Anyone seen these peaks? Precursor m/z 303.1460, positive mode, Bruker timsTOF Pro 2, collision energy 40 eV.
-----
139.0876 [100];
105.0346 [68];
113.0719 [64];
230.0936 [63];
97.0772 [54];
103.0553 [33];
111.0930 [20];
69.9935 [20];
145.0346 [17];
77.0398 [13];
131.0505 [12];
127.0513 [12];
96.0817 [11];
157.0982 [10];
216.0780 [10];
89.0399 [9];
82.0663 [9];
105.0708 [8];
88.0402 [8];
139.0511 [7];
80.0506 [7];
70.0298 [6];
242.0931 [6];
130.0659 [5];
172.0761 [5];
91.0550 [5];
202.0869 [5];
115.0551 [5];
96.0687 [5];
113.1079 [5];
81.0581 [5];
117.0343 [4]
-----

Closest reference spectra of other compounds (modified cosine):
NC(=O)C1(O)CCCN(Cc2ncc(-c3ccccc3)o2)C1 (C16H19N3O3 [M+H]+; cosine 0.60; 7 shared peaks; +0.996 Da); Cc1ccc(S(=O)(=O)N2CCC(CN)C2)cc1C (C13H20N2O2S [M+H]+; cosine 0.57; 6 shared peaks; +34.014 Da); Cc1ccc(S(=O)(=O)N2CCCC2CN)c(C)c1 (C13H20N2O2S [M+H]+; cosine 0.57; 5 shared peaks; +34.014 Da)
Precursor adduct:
[M+H]+
Write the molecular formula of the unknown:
C15H18N4O3
The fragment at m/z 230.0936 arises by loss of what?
C3H7NO
Can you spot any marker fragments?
77.0398 = phenyl
Please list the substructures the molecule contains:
amide, alcohol, tertiary amine, benzene ring, piperazine
Output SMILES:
CN1CCN(C(=O)c2nnc(-c3ccccc3)o2)CC1CO
